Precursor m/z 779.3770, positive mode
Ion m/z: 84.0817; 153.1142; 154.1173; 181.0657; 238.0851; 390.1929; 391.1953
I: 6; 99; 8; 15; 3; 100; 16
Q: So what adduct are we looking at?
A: [2M+H]+
Q: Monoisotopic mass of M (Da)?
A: 389.1852
Q: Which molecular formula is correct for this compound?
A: C22H23N5O2
Q: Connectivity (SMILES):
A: O=C(NCC(=O)N1CCCCC1c1nc[nH]n1)c1ccc(-c2ccccc2)cc1
Q: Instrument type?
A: Bruker timsTOF Pro 2
Q: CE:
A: 20/40/60 eV combined
Q: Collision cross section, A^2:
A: 286.9
